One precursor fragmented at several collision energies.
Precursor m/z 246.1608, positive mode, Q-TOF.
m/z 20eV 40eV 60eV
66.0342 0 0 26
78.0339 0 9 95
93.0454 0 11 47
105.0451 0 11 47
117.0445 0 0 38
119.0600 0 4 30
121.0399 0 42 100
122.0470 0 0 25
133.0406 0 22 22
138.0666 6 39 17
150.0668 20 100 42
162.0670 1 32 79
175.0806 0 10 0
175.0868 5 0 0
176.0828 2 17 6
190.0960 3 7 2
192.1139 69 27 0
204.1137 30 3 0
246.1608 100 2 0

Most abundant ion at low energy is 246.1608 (C14H20N3O+); at high energy it is 121.0399 (C6H5N2O+).
Precursor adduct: [M+H]+. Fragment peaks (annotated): 204.1137 C11H14N3O+; 192.1139 C10H14N3O+; 176.0828 C9H10N3O+; 162.0670 C8H8N3O+; 150.0668 C7H8N3O+; 138.0666 C6H8N3O+; 133.0406 C7H5N2O+; 121.0399 C6H5N2O+. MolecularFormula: C14H19N3O. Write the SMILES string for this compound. NC(=O)c1ccnc(N(CC2CC2)CC2CC2)c1.
